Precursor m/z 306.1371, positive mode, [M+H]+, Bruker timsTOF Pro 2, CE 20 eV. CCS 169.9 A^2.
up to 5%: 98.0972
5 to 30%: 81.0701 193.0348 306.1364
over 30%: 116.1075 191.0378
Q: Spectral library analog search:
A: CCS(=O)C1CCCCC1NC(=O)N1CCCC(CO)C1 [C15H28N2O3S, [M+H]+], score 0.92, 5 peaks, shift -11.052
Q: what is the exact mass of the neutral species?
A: 305.1295
Q: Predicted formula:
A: C16H20ClN3O
Q: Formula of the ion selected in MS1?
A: C16H21ClN3O+
Q: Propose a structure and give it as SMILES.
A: OCC1(CNCc2c[nH]nc2-c2ccc(Cl)cc2)CCC1
